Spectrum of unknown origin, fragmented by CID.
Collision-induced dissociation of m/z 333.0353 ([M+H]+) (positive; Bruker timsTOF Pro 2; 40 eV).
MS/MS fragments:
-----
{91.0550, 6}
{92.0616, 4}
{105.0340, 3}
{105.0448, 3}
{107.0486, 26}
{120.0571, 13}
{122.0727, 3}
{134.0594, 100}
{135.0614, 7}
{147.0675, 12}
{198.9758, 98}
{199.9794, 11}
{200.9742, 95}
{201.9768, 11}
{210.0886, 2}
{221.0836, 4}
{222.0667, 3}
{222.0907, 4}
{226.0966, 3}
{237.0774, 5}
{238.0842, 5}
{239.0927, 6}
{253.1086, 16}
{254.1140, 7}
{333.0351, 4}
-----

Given [M+H]+, one obtains M = 333.0353 - 1.0073 = 332.0280 Da.
The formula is C14H13BrN4O (+2.3 ppm, RDBE 10).
Sub-formulas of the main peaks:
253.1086 C14H13N4O+, loss of hydrogen bromide (BrH)
239.0927 C13H11N4O+, loss of CH3Br
198.9758 C8H8BrO+, loss of C6H6N4
147.0675 C7H7N4+, loss of C7H7BrO
134.0594 C8H8NO+, loss of C6H6BrN3
120.0571 C6H6N3+, loss of C8H8BrNO
107.0486 C7H7O+, loss of C7H7BrN4; hydroxybenzyl
Result: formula C14H13BrN4O, SMILES COc1ccc(CNc2cnc3[nH]ncc3c2)c(Br)c1
